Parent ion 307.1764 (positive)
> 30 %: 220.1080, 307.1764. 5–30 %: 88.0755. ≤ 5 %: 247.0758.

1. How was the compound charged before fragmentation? [M+H]+
2. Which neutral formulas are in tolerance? C15H22N4O3 (-0.2 ppm), C10H23ClN8O (+2.6 ppm), C14H26O7 (+4.1 ppm); 8 CHNOPSFCl formulas within 5 ppm
3. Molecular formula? C15H22N4O3
4. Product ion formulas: 220.1080 C11H14N3O2+, 88.0755 C4H10NO+
5. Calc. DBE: 7
6. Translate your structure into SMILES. Cc1nc(N2CCOCC2)ccc1NC(=O)N1CC(CO)C1
7. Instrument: Orbitrap ID-X
8. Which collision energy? 20% (normalized)
